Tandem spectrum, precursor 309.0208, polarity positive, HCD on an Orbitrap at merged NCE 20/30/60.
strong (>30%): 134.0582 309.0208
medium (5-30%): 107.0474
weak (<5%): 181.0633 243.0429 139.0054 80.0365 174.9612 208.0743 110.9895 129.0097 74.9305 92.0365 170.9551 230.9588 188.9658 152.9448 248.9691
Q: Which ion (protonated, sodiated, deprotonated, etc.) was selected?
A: [M+H]+
Q: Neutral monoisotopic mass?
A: 308.0135
Q: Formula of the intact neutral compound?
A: C12H9ClN4O2S
Q: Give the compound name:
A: 4-CHLORO-N-{[1,2,4]TRIAZOLO[1,5-A]PYRIDIN-8-YL}BENZENE-1-SULFONAMIDE
Q: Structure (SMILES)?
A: O=S(=O)(Nc1cccn2ncnc12)c1ccc(Cl)cc1
